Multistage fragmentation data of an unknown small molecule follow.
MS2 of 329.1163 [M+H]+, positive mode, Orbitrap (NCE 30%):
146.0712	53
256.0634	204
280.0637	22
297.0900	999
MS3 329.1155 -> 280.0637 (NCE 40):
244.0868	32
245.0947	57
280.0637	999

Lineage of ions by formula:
C17H18ClN4O+ -(CH7NO)-> C16H11ClN3+
Q: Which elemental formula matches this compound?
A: C17H17ClN4O
Q: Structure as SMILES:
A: COC(C)(CNc1ncnc2cnccc12)c1cccc(Cl)c1
